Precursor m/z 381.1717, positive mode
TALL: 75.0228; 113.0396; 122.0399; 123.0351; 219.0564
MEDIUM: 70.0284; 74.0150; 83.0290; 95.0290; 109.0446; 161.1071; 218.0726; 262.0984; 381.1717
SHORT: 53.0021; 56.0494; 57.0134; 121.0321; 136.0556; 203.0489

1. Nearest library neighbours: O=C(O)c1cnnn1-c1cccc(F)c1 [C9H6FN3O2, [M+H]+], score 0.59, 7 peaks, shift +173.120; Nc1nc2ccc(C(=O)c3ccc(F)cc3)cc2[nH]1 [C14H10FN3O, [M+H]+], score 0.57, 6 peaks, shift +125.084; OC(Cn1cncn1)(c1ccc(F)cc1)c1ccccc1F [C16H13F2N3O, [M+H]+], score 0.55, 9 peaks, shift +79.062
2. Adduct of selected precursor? [M+H]+
3. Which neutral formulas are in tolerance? C21H21FN4O2 (-1.1 ppm), C16H30ClN2O4P (+3.3 ppm), C14H27F3O8 (-3.6 ppm), C15H27Cl2FN6 (-3.7 ppm); 45 CHNOPSFCl formulas within 5 ppm
4. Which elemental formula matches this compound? C21H21FN4O2
5. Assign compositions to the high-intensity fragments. 219.0564 C11H8FN2O2+, 109.0446 C7H6F+, 75.0228 C6H3+
6. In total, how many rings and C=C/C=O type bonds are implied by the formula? 13
7. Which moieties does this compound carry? amide, methoxy, aniline nitrogen, benzene ring, piperazine, pyrazole, aryl fluoride
8. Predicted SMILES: COc1cn(-c2ccc(F)cc2)nc1C(=O)N1CCN(c2ccccc2)CC1
9. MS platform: Orbitrap ID-X, MSn scans merged into one pseudo-MS2
10. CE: merged NCE 20/30/40/60
